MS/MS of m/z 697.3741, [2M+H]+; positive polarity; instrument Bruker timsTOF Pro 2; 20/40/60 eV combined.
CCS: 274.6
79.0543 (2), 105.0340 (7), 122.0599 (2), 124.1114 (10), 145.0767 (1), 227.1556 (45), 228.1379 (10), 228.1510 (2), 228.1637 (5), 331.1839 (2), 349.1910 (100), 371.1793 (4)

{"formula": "C22H24N2O2", "precursor_ion": "C44H49N4O4+", "fragments": "349.1910 C22H25N2O2+, 228.1379 C15H18NO+, 227.1556 C15H19N2+", "diagnostic_ions": "105.0340 = benzoyl", "smiles": "O=C(NCC1CC2(CCC2)CN1C(=O)c1ccccc1)c1ccccc1", "name": "N-({6-benzoyl-6-azaspiro[3.4]octan-7-yl}methyl)benzamide"}
